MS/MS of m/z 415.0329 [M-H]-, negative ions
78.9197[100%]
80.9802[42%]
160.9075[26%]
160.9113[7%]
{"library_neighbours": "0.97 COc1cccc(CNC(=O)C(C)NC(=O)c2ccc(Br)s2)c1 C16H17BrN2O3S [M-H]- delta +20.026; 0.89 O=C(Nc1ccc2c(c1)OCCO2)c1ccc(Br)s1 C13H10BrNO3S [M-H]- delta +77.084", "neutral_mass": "416.0405", "formula": "C16H21BrN2O4S", "diagnostic_ions": "78.9197 = bromide", "smiles": "C1(C(=O)OCC)CCN(C(=O)C(C)NC(=O)c2ccc(Br)s2)CC1", "instrument": "Bruker timsTOF Pro 2", "collision_energy": "60 eV", "ccs": "185.7"}
